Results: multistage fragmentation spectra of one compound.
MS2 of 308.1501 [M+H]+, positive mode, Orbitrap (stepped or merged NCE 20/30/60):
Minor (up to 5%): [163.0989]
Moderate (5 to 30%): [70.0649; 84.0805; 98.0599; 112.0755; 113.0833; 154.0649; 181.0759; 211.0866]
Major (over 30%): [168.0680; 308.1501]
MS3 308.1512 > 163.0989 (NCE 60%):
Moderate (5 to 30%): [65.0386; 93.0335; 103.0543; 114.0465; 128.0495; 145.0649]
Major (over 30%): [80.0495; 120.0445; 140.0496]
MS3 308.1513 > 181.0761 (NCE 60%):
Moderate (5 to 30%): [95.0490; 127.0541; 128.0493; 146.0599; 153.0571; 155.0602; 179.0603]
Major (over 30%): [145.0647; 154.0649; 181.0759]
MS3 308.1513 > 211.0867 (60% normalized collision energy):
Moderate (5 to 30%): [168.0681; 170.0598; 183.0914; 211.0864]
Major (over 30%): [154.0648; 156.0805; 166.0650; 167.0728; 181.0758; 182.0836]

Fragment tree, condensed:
C17H18N5O+ -(C9H7NO)-> C8H11N4+
- Which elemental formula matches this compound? C17H17N5O
- Any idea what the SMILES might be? O=C(Cn1cc(-c2cnc3ccccc3c2)nn1)N1CCCC1
